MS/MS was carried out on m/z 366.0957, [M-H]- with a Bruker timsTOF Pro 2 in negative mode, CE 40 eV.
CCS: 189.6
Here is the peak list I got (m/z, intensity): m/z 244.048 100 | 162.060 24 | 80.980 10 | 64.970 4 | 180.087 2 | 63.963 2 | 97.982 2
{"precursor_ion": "C16H20N3O3S2-", "fragments": "244.048 C10H14NO2S2-; 162.060 C6H12NO2S-; 80.980 C4HS-", "formula": "C16H21N3O3S2", "groups": "amide, sulfonamide, piperidine, thiophene", "smiles": "CC1CCN(S(=O)(=O)c2ccc(C(=O)NCc3ccc[nH]3)s2)CC1"}
